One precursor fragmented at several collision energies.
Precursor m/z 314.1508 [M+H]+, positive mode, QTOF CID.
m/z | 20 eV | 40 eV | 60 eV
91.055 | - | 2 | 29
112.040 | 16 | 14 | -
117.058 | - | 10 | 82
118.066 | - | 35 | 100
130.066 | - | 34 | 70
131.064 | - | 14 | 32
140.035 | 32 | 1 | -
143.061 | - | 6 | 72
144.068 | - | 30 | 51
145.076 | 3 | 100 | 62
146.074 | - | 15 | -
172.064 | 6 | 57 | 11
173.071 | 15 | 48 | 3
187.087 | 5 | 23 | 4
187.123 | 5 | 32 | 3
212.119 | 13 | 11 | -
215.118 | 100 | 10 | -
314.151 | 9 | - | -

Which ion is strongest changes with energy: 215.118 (C13H15N2O+) at the low end, 118.066 (C8H8N+) at the high end.
FORMULA	C17H19N3O3
SMILES	CCCn1ccc2cc(NC(=O)COc3cc(C)on3)ccc21
